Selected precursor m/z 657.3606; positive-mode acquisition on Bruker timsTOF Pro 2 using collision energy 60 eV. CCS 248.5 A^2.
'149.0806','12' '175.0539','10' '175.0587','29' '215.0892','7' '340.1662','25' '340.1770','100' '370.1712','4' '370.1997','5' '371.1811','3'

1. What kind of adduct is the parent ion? [2M+Na]+
2. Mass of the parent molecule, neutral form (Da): 317.1852
3. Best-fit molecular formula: C16H23N5O2
4. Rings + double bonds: 8
5. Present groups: urea, benzene ring
6. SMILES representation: c1(OCCC)cccc(CNC(=O)NC(C)c2nncn2C)c1
7. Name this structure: 3-[1-(4-methyl-4H-1,2,4-triazol-3-yl)ethyl]-1-[(3-propoxyphenyl)methyl]urea
